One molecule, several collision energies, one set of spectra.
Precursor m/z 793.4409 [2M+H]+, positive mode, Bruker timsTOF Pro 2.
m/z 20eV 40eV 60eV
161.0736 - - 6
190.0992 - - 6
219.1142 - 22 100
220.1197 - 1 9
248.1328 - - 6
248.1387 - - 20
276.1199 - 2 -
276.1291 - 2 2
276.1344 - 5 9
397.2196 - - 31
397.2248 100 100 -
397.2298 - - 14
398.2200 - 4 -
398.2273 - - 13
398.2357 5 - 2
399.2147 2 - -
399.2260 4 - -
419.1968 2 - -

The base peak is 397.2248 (C22H29N4O3+) when the collision energy is low and 219.1142 (C12H15N2O2+) when it is high.
FRAGMENTS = 397.2248 C22H29N4O3+, 248.1387 C13H18N3O2+, 219.1142 C12H15N2O2+
FORMULA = C22H28N4O3
SMILES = CCc1ccccc1NC(=O)CNC(=O)c1ccc(N2CC(C)OC(C)C2)nc1
